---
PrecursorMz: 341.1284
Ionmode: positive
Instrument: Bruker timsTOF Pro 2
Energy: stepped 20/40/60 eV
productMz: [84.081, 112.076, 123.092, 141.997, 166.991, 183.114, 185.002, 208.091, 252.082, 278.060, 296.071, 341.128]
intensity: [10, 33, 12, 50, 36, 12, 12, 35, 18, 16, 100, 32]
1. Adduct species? [M+H]+
2. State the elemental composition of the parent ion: C14H21N4O4S+
3. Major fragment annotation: 296.071 C12H14N3O4S+, 166.991 C6H3N2O2S+, 141.997 C5H4NO2S+
4. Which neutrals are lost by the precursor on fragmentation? C2H7N (dimethylamine or ethylamine) to 296.071
5. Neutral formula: C14H20N4O4S
6. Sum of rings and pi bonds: 7
7. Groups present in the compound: carboxylic acid; amide; urea; piperidine; thiazole
8. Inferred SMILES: O=C(N(C)C)N1CCC(C(=O)NCc2nc(C(=O)O)cs2)CC1
